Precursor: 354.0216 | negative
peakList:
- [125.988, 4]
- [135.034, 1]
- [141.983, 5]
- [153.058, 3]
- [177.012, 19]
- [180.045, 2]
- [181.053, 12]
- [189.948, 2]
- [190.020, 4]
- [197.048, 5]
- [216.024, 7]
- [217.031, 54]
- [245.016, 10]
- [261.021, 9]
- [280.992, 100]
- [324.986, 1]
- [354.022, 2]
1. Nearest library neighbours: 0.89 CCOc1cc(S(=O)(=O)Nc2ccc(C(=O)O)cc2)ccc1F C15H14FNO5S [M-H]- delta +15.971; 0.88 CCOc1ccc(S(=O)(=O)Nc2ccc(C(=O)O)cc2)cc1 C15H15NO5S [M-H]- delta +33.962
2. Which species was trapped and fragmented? [M-H]-
3. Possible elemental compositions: C15H14ClNO5S (+2.1 ppm), C13H13N3O5S2 (-2.2 ppm), C16H7ClFN5O2 (+4.6 ppm), C11H10ClN7O3S (+9.7 ppm); 130 CHNOPSFCl formulas within 10 ppm
4. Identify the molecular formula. C15H14ClNO5S
5. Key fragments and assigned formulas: 261.021 C13H9O4S-, 245.016 C12H7NO3S-
6. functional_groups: carboxylic acid, aniline nitrogen, sulfonamide, benzene ring, aryl chloride
7. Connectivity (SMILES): CCOc1cc(S(=O)(=O)Nc2ccc(C(=O)O)cc2)ccc1Cl
8. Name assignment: 4-(4-chloro-3-ethoxybenzenesulfonamido)benzoic acid
9. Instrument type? Bruker timsTOF Pro 2
10. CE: 40 eV
11. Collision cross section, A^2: 180.9
